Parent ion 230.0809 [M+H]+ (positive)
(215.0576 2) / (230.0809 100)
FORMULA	C13H11NO3
PRECURSOR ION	C13H12NO3+
SMILES	COc1ccc(-c2cncc(C(=O)O)c2)cc1
INSTRUMENT	Orbitrap ID-X
COLLISION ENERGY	NCE 20
